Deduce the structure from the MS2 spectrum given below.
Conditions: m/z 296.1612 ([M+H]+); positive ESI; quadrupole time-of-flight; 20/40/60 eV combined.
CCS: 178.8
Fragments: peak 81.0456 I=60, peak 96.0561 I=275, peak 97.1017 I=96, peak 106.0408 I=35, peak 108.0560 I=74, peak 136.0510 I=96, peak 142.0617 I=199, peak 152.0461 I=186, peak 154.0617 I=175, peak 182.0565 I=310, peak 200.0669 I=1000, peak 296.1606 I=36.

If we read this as [M+H]+, the neutral should be 296.1612 - 1.0073 = 295.1539 Da.
Only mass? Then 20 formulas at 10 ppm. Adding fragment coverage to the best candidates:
C14H21N3O4 +2.4 ppm, 100%
C12H23F2N3OS +3.2 ppm, 93%
C12H26NO5P -3.2 ppm, 100%
Candidate C14H21N3O4 preferred (+2.4 ppm, RDBE 6); candidates such as C12H26NO5P achieve the same coverage only with more heteroatom kinds.
Key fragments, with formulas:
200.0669 C7H10N3O4+, loss of C7H12
182.0565 C7H8N3O3+, loss of C7H14O
154.0617 C6H8N3O2+, loss of C8H14O2
152.0461 C6H6N3O2+, loss of C8H16O2
142.0617 C5H8N3O2+, loss of C9H14O2
136.0510 C6H6N3O+, loss of C8H16O3
96.0561 C4H6N3+, loss of C10H16O4
Identified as CC1CCCC(OCC(=O)Nc2ccn(CC(=O)O)n2)C1 (molecular formula C14H21N3O4).
